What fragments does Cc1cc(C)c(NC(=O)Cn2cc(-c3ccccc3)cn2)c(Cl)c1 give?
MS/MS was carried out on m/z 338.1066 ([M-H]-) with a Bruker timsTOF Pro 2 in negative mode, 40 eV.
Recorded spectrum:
101.039  25 C8H5-, 116.051  17 C8H6N-, 141.046  20 C9H5N2-, 143.061  100 C9H7N2-, 154.044  10 C8H9ClN-, 156.068  6 C10H8N2-
156.072  7, 157.077  67 C10H9N2-, 180.021  12, 183.055  16 C11H7N2O-
CCS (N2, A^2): 186.4
